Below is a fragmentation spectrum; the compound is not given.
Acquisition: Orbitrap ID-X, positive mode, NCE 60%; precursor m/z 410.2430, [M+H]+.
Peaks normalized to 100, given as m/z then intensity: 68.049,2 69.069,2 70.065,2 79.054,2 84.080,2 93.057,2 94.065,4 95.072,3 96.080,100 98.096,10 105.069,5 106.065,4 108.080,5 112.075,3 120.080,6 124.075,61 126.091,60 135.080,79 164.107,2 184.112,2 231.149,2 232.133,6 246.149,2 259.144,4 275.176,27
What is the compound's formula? C24H31N3O3
Proposed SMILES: COc1ccc(CCNC(=O)C2CCN(CC(=O)Nc3ccc(C)cc3)CC2)cc1
